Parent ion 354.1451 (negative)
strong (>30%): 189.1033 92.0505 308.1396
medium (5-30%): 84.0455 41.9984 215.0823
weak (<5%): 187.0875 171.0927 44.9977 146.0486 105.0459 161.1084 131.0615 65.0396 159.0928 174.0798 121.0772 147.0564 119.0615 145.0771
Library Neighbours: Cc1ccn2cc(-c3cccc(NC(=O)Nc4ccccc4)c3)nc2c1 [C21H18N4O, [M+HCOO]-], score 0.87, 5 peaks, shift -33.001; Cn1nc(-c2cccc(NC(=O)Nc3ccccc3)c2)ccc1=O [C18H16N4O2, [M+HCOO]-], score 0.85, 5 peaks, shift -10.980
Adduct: [M+HCOO]-
Candidate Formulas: C18H19N3O2 (-2.7 ppm), C11H19N9S (-4.9 ppm), C11H24N3O5P (+5.0 ppm); 14 CHNOPSFCl formulas within 5 ppm
Formula: C18H19N3O2
Fragments: 308.1396 C18H18N3O2-; 215.0823 C12H11N2O2-; 189.1033 C11H13N2O-; 187.0875 C11H11N2O-; 171.0927 C11H11N2-; 92.0505 C6H6N-; 84.0455 C4H6NO-; 41.9984 CNO-
Diagnostic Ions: 41.9984 = cyanate
Groups: lactam; urea; benzene ring
Smiles: Cc1ccc(NC(=O)Nc2ccccc2)cc1N1CCCC1=O
Instrument: Orbitrap ID-X, MSn scans merged into one pseudo-MS2
Collision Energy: NCE 15/20/40/60 merged
